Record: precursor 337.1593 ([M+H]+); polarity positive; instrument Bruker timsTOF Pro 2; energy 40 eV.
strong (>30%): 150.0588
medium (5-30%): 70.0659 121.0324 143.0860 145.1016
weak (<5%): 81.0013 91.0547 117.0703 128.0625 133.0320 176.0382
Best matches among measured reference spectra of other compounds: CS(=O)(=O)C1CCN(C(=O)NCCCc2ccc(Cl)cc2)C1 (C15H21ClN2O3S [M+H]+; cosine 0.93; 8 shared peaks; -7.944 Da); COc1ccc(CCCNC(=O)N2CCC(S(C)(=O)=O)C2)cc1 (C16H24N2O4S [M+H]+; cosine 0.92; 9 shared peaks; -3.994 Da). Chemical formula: C17H24N2O3S. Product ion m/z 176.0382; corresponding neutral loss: C11H15N. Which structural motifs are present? sulfone, urea, benzene ring, pyrrolidine. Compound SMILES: CC1(CNC(=O)N2CCC(S(C)(=O)=O)C2)Cc2ccccc2C1.
